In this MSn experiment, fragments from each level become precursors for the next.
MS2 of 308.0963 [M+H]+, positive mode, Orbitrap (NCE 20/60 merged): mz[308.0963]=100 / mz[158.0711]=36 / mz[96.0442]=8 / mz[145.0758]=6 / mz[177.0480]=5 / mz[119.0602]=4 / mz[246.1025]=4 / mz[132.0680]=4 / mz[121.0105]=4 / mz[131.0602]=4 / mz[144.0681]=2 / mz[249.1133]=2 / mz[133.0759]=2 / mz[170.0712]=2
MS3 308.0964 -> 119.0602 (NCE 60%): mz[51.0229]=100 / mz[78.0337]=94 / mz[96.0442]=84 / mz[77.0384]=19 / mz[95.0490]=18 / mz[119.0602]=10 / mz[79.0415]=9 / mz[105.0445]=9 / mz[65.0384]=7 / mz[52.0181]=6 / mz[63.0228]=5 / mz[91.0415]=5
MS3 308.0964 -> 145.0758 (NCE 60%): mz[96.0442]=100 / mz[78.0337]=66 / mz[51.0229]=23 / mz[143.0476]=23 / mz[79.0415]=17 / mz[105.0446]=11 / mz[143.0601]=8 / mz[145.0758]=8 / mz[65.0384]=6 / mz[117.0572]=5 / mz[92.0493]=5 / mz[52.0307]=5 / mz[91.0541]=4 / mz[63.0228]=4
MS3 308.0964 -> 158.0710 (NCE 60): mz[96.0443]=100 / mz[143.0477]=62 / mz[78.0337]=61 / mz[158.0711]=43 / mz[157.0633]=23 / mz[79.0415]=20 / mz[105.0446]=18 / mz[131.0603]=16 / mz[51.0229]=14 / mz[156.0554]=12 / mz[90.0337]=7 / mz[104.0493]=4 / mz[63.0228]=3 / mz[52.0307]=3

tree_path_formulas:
C16H14N5S+ -(C9H7N3S)-> C7H7N2+
Elemental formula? C16H13N5S. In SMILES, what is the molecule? Cc1nc2ccccn2c1-c1n[nH]c(=S)n1-c1ccccc1. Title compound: 5-(2-methylimidazo[1,2-a]pyridin-3-yl)-4-phenyl-4H-1,2,4-triazole-3-thiol.
